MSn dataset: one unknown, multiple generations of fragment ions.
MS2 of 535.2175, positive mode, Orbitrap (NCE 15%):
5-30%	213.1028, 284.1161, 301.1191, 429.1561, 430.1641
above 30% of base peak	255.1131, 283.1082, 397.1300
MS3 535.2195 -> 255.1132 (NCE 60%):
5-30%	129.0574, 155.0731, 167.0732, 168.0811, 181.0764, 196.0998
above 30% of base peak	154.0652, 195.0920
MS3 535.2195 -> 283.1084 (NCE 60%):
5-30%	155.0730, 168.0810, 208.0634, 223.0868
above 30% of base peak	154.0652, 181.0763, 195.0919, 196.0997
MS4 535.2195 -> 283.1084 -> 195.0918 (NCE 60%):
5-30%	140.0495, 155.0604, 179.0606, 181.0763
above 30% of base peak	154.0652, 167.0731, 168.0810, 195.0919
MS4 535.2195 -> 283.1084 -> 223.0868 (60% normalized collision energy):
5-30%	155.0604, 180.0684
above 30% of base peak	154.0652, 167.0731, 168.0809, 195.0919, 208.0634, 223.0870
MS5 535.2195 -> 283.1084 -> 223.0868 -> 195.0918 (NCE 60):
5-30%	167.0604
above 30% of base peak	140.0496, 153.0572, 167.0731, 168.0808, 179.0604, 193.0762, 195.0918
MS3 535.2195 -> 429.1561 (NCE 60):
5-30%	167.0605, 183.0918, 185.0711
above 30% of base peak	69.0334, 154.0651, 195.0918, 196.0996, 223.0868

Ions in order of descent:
C28H31N4O7+ -(C13H16N2O5)-> C15H15N2O2+
C28H31N4O7+ -(C12H16N2O4)-> C16H15N2O3+ -(C3H4O3)-> C13H11N2+
C28H31N4O7+ -(C12H16N2O4)-> C16H15N2O3+ -(C2H4O2)-> C14H11N2O+ -(CO)-> C13H11N2+
C28H31N4O7+ -(C4H10O3)-> C24H21N4O4+
How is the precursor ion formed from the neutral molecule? [M+H]+. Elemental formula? C28H30N4O7. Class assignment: Organic acids and derivatives > Carboxylic acids and derivatives > Amino acids, peptides, and analogues. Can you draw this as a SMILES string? COC(=O)C(CC1(OC(=O)C(C)C)c2ccccc2N2C(=O)C(C)(C)N(O)C21)n1cnc2ccccc2c1=O.
